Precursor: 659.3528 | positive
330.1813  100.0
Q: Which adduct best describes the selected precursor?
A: [2M+H]+
Q: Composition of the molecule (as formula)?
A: C18H23N3O3
Q: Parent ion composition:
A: C36H47N6O6+
Q: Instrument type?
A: Bruker timsTOF Pro 2
Q: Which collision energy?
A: 20 eV
Q: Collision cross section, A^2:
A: 271.1
